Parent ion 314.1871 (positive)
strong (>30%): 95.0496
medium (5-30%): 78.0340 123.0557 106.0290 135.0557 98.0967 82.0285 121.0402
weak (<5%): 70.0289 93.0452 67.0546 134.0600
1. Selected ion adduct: [M+H-H2O]+
2. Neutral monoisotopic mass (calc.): 331.1896
3. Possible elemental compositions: C11H25N9OS (+0.3 ppm), C18H25N3O3 (+2.4 ppm), C12H26N7O2P (+5.5 ppm), C13H25F4N3O2 (+6.3 ppm), C16H24F3N3O (+9.8 ppm); 24 CHNOPSFCl formulas within 10 ppm
4. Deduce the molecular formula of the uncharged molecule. C18H25N3O3
5. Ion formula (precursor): C18H24N3O2+
6. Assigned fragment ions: 135.0557 C7H7N2O+, 123.0557 C6H7N2O+, 106.0290 C6H4NO+, 95.0496 C6H7O+, 78.0340 C5H4N+
7. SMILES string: CCC(O)CN1CCN(C(=O)C(C)Oc2ccccc2C#N)CC1
8. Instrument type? Bruker timsTOF Pro 2
9. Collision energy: 60 eV
10. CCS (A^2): 182.7
